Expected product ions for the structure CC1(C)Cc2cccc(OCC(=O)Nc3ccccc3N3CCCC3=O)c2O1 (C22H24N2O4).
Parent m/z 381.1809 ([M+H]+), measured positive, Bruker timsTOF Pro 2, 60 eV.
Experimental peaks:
{77.0386   180 (C6H5+) | 91.0544   293 (C7H7+) | 119.0606   714 (C7H7N2+) | 120.0682   433 (C7H8N2+) | 132.0707   192 | 133.0763   264 (C8H9N2+) | 135.0443   1000 (C8H7O2+) | 159.0920   643 (C10H11N2+)}
